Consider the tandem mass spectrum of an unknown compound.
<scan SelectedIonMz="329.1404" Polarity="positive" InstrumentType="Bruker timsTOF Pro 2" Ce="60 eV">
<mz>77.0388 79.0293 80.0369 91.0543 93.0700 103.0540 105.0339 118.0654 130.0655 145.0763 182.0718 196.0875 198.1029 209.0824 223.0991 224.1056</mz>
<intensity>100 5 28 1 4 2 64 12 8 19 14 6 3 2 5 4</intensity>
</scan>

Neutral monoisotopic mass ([M+H]+): 329.1404 - 1.0073 = 328.1331 Da
50 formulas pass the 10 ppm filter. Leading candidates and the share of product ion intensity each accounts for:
C17H17FN4O2 -1.3 ppm, 100%
C20H16N4O +2.2 ppm, 100%
C18H21N2O2P -2.9 ppm, 100%
C13H13FN10 +6.9 ppm, 100%
Explained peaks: C20H16N4O ties C13H13FN10. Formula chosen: C20H16N4O (+2.2 ppm, RDBE 15).
Interpreting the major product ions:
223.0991 C13H11N4+, loss of C7H6O
196.0875 C12H10N3+, loss of C8H7NO
105.0339 C7H5O+, loss of C13H12N4; benzoyl
93.0700 C7H9+, loss of C13H8N4O
77.0388 C6H5+, loss of C14H12N4O; phenyl
The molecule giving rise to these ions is Cc1ccc(-c2nc3ncccn3c2NC(=O)c2ccccc2)cc1 (C20H16N4O).
